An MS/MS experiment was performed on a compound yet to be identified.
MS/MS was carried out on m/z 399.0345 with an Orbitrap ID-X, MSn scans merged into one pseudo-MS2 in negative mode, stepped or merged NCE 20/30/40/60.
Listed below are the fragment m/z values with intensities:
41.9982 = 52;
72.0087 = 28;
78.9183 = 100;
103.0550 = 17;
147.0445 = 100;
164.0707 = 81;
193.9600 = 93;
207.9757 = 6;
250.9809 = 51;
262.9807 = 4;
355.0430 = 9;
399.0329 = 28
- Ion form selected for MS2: [M-H]-
- Major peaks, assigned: 250.9809 C10H8BrN2O-; 193.9600 C8H5BrN-; 164.0707 C9H10NO2-; 147.0445 C9H7O2-; 103.0550 C8H7-; 78.9183 Br-; 72.0087 C2H2NO2-; 41.9982 CNO-
- Identify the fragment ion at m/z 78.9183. Br-
- Lost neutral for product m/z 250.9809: C9H8O2
- Write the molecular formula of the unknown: C19H17BrN2O3
- how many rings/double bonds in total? 12
- Predicted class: Amino acids, peptides, and analogues
- Annotation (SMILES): O=C(Cn1ccc2c(Br)cccc21)NC(Cc1ccccc1)C(=O)O
